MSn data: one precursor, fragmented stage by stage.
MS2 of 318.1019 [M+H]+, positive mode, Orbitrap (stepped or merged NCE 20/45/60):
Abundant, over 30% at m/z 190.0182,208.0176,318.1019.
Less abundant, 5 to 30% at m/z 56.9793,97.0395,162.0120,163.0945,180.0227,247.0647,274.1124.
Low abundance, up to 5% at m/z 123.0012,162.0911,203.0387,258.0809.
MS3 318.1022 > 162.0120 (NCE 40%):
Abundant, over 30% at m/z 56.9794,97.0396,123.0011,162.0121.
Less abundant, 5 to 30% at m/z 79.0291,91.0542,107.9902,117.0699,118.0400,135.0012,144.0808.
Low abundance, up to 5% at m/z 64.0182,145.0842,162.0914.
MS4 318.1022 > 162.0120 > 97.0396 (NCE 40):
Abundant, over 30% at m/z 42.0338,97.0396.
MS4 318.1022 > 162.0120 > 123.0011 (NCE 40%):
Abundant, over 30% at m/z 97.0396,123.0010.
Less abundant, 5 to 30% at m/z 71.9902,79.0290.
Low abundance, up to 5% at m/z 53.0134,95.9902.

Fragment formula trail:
C14H16N5O2S+ -(C7H12N2O2)-> C7H4N3S+ -(C2HN)-> C5H3N2S+
Molecular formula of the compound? C14H15N5O2S
SMILES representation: c1cnc(-c2nc(C(=O)N3CC(=O)N(C)C(C)C3)cs2)nc1
